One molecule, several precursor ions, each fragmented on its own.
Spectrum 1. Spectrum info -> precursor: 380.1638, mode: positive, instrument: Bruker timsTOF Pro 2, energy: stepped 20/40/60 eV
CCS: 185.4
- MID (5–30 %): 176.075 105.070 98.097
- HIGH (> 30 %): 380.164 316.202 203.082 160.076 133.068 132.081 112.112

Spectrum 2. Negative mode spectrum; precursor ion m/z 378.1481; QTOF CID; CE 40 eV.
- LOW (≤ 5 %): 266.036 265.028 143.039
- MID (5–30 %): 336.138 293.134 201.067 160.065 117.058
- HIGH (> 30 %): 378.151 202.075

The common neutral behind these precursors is 379.1565 from 380.1638 as [M+H]+; 379.1554 from 378.1481 as [M-H]-.
FORMULA	C18H25N3O4S
FRAGMENTS	from the [M-H]- precursor, 336.138 C16H22N3O3S-; 202.075 C11H10N2O2-; 201.067 C11H9N2O2-; 160.065 C9H8N2O-; 117.058 C8H7N-
SMILES	CC1CC(C)CN(S(=O)(=O)Nc2ccc(C3CC(=O)NC(=O)C3)cc2)C1
NAME	N-[4-(2,6-dioxopiperidin-4-yl)phenyl]-3,5-dimethylpiperidine-1-sulfonamide
